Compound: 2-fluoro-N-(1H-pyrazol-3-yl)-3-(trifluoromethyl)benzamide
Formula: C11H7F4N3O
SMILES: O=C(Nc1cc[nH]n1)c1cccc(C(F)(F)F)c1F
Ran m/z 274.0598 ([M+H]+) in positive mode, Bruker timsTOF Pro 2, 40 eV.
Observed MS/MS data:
256.049 : 77 <C11H6F4N3+>; 234.047 : 2 <C11H6F2N3O+>; 228.043 : 4; 191.011 : 100 <C8H3F4O+>; 163.017 : 29 <C7H3F4+>; 110.035 : 2 <C4H4N3O+>
CCS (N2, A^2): 156.6
